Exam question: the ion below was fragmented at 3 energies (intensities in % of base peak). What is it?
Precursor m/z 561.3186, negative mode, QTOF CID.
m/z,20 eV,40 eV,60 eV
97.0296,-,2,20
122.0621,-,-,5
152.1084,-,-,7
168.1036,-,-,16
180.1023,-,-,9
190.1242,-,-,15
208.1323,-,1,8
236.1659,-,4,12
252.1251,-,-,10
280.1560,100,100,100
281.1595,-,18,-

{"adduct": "[2M-H]-", "formula": "C15H23NO4", "smiles": "CCOC1(C(=O)NC2CC3CC(C(=O)O)CC32)CCC1"}
